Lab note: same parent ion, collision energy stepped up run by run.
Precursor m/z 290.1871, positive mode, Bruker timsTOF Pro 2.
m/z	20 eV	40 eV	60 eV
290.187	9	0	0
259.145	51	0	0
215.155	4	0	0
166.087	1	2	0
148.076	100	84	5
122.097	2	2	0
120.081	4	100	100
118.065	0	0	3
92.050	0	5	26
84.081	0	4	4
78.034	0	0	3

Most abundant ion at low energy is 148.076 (C9H10NO+); at high energy it is 120.081 (C8H10N+).
Question: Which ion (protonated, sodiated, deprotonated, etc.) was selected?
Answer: [M+H]+
Question: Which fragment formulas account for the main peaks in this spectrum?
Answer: 259.145 C15H19N2O2+; 148.076 C9H10NO+; 120.081 C8H10N+; 92.050 C6H6N+
Question: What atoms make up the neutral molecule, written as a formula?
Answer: C16H23N3O2
Question: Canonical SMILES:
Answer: CNC(=O)C1CCCCN1C(=O)CCCc1ccccn1
